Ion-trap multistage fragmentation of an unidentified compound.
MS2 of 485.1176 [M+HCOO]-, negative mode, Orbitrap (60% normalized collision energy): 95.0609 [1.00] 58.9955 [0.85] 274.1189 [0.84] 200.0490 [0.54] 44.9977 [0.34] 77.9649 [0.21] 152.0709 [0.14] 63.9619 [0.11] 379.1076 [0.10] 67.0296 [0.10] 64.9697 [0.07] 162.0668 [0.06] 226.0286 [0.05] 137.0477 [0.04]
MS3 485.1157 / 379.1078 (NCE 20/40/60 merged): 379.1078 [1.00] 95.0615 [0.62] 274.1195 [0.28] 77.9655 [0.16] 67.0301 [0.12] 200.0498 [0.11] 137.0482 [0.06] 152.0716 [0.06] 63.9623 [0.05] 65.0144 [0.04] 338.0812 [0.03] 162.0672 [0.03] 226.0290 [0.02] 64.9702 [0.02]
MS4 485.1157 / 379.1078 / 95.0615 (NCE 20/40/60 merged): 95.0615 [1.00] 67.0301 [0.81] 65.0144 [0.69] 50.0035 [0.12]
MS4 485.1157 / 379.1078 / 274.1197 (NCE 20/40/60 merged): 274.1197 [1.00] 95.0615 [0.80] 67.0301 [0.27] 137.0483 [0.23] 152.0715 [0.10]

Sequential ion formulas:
C19H25N4O7S2-, minus C3H6O2S gives C16H19N4O5S-, minus C11H12N2O5S gives C5H7N2-
C19H25N4O7S2-, minus C3H6O2S gives C16H19N4O5S-, minus C2H3NO2S gives C14H16N3O3-
- Formula: C18H24N4O5S2
- Translate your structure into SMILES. CCn1cc(C(=O)Nc2cc(OC)cc(OC)c2)c(S(=O)(=O)N2CCSCC2)n1
- Annotated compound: N-(3,5-DIMETHOXYPHENYL)-1-ETHYL-3-(THIOMORPHOLINE-4-SULFONYL)-1H-PYRAZOLE-4-CARBOXAMIDE
